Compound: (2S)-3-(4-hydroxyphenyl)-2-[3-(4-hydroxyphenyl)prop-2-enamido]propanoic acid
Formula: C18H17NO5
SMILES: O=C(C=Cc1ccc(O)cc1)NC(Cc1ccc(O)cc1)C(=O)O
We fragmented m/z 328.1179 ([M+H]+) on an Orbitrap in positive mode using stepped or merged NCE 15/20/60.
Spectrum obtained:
intense (above 30% of base peak)	119.0489 / 147.0439
moderate (5-30%)	91.0540
